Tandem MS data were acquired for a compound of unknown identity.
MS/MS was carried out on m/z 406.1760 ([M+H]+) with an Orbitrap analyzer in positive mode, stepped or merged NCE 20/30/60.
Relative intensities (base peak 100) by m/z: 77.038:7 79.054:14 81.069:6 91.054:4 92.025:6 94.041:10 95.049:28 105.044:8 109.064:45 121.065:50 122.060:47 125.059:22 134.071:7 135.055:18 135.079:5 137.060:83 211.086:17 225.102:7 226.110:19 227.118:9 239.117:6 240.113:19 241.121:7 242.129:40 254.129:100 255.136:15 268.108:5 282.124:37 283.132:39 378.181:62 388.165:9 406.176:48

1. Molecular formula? C23H23N3O4
2. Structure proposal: COc1ccc(OCC(=O)Nc2c(C#N)c(C)c(C)n2-c2ccc(OC)cc2)cc1
